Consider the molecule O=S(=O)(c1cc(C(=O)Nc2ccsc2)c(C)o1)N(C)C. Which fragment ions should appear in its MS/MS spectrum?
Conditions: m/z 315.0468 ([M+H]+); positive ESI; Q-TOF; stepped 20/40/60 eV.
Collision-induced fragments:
+++ [>30%]	216.0329 [C8H10NO4S+]
++ [5-30%]	82.0663 [C5H8N+], 96.0815, 124.0766, 315.0470 [C12H15N2O4S2+]
+ [<5%]	109.0295 [C6H5O2+], 109.0536, 152.0709
Collision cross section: 175.5
